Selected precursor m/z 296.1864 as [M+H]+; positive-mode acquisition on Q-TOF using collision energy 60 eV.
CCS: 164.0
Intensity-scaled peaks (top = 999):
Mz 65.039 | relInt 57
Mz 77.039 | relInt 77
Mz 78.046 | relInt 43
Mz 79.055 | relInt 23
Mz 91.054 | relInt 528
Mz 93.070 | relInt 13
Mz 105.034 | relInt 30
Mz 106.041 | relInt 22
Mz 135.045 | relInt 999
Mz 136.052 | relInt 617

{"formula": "C16H25NO4", "name": "(2S,4S)-1-[(2,3-dimethoxyphenyl)methyl]-4-methoxy-2-(methoxymethyl)pyrrolidine", "smiles": "c1(OC)c(CN2CC(OC)CC2COC)cccc1OC"}
